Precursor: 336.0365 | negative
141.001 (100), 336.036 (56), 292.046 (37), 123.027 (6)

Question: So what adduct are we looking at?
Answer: [M-H]-
Question: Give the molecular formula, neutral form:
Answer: C15H15NO4S2
Question: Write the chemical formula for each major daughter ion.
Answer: 292.046 C14H14NO2S2-; 141.001 C6H5O2S-; 123.027 C7H7S-
Question: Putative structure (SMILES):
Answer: OC(=O)c1ccc(S(=O)(=O)N2CCCC2c2ccsc2)cc1
Question: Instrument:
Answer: Orbitrap ID-X
Question: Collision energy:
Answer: NCE 20%
